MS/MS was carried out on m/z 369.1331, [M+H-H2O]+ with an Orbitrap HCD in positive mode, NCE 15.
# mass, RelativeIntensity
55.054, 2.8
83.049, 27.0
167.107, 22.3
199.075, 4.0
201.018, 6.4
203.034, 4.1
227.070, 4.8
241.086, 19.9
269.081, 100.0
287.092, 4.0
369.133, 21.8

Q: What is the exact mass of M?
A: 386.1366
Q: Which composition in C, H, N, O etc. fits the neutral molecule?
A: C21H22O7
Q: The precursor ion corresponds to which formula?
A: C21H21O6+
Q: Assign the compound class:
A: Coumarins and derivatives / Furanocoumarins
Q: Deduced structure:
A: CC=C(C)C(=O)OC(C)(C)C(O)COc1c2occc2cc2ccc(=O)oc12
Q: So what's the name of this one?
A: [3-hydroxy-2-methyl-4-(7-oxofuro[3,2-g]chromen-9-yl)oxybutan-2-yl] (Z)-2-methylbut-2-enoate
